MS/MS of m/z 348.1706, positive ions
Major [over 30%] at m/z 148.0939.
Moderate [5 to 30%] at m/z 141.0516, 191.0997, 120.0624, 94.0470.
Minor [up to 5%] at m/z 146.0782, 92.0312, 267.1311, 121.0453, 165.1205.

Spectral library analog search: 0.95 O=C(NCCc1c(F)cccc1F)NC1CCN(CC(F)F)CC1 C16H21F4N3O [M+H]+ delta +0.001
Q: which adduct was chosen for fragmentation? [M+H]+
Formula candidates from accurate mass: C16H24F3N3S (-2.8 ppm), C16H21F4N3O (+3.6 ppm), C11H28ClFN5O2P (-5.7 ppm); 48 CHNOPSFCl formulas within 10 ppm
Which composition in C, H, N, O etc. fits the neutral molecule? C16H21F4N3O
Which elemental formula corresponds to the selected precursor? C16H22F4N3O+
Product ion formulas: 191.0997 C8H13F2N2O+, 148.0939 C7H12F2N+, 120.0624 C5H8F2N+
What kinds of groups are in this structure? tertiary amine, urea, benzene ring, piperidine, aryl fluoride
Annotated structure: O=C(NCCc1ccc(F)cc1F)NC1CCN(CC(F)F)CC1
MS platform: Bruker timsTOF Pro 2
CE: 40 eV
Collision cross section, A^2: 173.0
